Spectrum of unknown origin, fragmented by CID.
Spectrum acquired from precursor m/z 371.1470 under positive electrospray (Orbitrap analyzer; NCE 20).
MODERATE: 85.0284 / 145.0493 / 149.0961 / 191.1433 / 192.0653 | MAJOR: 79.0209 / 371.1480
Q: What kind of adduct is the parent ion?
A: [M+Na]+
Q: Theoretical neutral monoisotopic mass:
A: 348.1573
Q: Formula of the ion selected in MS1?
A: C19H24NaO6+
Q: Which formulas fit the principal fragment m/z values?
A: 191.1433 C13H19O+, 149.0961 C10H13O+, 85.0284 C4H5O2+
Q: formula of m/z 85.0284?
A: C4H5O2+
Q: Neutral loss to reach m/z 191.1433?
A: C6H5NaO5
Q: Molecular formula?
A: C19H24O6
Q: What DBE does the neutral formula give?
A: 8
Q: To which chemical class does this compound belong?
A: Steroids and steroid derivatives / Steroid lactones
Q: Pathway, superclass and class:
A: Terpenoids / Triterpenoids
Q: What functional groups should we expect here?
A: lactone, ketone, alcohol
Q: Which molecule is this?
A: Eurycomalactone
Q: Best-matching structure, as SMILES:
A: CC1=CC(=O)C(O)C2(C)C1CC(=O)C1(C)C3C(=O)OC(C3C)C(O)C12
Q: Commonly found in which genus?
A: Eurycoma
